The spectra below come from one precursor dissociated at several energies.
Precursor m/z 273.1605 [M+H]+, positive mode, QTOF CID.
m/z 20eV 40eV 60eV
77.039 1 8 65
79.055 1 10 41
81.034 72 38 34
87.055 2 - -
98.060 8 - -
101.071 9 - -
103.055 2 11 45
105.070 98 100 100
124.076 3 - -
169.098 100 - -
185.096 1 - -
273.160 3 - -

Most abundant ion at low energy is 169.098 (C8H13N2O2+); at high energy it is 105.070 (C8H9+).
Exercise: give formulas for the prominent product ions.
169.098 C8H13N2O2+; 105.070 C8H9+; 103.055 C8H7+; 81.034 C5H5O+; 79.055 C6H7+; 77.039 C6H5+
What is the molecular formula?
C16H20N2O2
Can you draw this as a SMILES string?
CC(c1ccccc1)N(C)CC(=O)NCc1ccco1
Identify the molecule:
N-[(furan-2-yl)methyl]-2-[methyl(1-phenylethyl)amino]acetamide
